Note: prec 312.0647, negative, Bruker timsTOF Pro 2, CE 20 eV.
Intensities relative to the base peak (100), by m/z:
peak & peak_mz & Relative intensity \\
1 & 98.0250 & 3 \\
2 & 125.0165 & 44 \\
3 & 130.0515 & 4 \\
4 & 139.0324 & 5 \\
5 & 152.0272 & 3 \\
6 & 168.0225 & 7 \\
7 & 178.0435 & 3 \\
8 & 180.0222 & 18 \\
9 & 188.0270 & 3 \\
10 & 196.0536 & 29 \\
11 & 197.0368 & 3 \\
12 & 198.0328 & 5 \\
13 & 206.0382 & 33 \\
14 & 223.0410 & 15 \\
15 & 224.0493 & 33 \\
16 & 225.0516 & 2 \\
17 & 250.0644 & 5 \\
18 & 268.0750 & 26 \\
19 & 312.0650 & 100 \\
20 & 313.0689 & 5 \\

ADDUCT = [M-H]-
FRAGMENTS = 224.0493 C11H11ClNO2-, 206.0382 C11H9ClNO-, 125.0165 C7H6Cl-
FORMULA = C14H16ClNO5
RDBE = 7
GROUPS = carboxylic acid, amide, benzene ring, aryl chloride
SMILES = O=C(O)CN(Cc1ccc(Cl)cc1)C(=O)C1COCCO1
NAME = 2-{N-[(4-chlorophenyl)methyl]-1-(1,4-dioxan-2-yl)formamido}acetic acid
